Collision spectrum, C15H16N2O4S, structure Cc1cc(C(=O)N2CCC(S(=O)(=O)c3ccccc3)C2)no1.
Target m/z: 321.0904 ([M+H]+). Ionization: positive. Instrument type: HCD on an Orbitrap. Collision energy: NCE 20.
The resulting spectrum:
mz 128.034 | i 5,
mz 131.085 | i 8,
mz 141.000 | i 50 | id C6H5O2S+,
mz 179.081 | i 12 | id C9H11N2O2+,
mz 195.047 | i 10 | id C10H11O2S+,
mz 238.053 | i 6 | id C11H12NO3S+,
mz 256.064 | i 59,
mz 321.090 | i 100 | id C15H17N2O4S+
